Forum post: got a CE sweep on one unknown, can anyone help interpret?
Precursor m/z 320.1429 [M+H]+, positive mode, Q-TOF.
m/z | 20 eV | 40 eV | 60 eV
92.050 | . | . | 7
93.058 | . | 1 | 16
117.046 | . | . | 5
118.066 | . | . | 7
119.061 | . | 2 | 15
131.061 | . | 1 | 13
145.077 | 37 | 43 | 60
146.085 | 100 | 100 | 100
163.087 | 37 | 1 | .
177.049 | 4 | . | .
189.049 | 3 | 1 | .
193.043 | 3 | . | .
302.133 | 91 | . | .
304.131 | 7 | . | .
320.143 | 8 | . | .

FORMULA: C16H21N3O2S
SMILES: CCN(C(=O)CS(=O)Cc1cn2c(C)cccc2n1)C1CC1
NAME: N-cyclopropyl-N-ethyl-2-({5-methylimidazo[1,2-a]pyridin-2-yl}methanesulfinyl)acetamide
